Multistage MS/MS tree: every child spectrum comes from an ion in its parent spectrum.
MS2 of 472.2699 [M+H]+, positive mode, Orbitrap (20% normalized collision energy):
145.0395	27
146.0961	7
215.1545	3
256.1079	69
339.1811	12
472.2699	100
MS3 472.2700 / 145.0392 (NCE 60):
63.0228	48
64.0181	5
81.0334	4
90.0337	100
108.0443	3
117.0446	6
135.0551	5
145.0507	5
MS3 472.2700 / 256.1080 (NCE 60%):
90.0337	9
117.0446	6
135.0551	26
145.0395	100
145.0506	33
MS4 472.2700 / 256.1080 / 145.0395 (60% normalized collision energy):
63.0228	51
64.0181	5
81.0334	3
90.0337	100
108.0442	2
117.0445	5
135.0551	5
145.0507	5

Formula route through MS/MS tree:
C28H34N5O2+, minus C20H29N3O gives C8H5N2O+
C28H34N5O2+, minus C14H20N2 gives C14H14N3O2+, minus C6H9NO gives C8H5N2O+
{"formula": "C28H33N5O2", "smiles": "CC1Cc2ccccc2N1C1CCN(C(=O)C2CCCN(C(=O)c3ccc4[nH]ncc4c3)C2)CC1"}
